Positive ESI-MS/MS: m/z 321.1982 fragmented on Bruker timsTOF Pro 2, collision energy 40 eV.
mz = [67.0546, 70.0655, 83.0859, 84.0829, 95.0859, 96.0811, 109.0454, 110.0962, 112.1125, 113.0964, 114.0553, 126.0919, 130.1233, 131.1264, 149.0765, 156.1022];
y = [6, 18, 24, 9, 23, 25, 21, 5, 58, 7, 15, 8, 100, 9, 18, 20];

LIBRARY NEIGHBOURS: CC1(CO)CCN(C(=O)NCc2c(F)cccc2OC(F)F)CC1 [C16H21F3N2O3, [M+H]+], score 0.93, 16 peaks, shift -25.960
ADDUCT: [M+H]+
FORMULA: C18H25FN2O2
DIAGNOSTIC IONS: 109.0454 = fluorobenzyl, 84.0829 = tetrahydropyridinium (piperidine type)
RDBE: 7
GROUPS: alcohol, urea, benzene ring, piperidine, aryl fluoride
SMILES: CC1(CO)CCN(C(=O)NCC2(c3ccccc3F)CC2)CC1
NAME: N-{[1-(2-fluorophenyl)cyclopropyl]methyl}-4-(hydroxymethyl)-4-methylpiperidine-1-carboxamide
